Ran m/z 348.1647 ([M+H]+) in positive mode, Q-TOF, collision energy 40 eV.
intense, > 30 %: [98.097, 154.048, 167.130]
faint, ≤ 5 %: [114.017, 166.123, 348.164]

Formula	C14H20F3N5O2
Fragments	154.048 C5H7F3NO+, 114.017 C2H3F3NO+, 98.097 C6H12N+
Groups	amide; piperidine; trifluoromethyl
Smiles	FC(F)(F)C(=O)NC(C)(C)C(=O)N1CCCC(Cn2cncn2)C1
